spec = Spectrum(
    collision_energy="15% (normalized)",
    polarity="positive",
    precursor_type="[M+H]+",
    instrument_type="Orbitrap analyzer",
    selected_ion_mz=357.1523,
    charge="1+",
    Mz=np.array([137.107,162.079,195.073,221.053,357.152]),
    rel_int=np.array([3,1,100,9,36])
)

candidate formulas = C19H18F2N4O (+0.4 ppm), C13H23ClF6N2 (-1.0 ppm), C15H30Cl2N2OS (-1.6 ppm); 37 CHNOPSFCl formulas within 5 ppm
formula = C19H18F2N4O
class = Haloquinolines
groups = aniline nitrogen; urea; benzene ring; pyridine; aryl fluoride
smiles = Cc1cc(NC(=O)Nc2ccc(N(C)C)cc2)c2cc(F)cc(F)c2n1
